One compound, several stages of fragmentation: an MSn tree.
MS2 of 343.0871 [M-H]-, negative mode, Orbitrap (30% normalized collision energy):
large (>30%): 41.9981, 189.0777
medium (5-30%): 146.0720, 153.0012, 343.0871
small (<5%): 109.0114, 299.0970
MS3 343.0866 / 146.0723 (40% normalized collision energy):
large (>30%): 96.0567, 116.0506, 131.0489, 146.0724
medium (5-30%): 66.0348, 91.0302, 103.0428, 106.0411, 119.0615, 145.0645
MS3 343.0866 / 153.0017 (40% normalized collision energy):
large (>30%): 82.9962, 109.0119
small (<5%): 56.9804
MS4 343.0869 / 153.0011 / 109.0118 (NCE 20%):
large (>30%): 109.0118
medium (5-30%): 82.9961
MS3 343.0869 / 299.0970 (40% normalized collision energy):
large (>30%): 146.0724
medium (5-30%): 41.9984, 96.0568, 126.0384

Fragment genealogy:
C16H15N4O3S-, minus C8H7NO3S gives C8H8N3-
C16H15N4O3S-, minus C9H10N4O gives C7H5O2S-, minus CO2 gives C6H5S-
C16H15N4O3S-, minus CO2 gives C15H15N4OS-
Formula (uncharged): C16H16N4O3S. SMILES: Cc1cc2ncc(C(=O)NC(CC(=O)O)c3cccs3)c(C)n2n1.
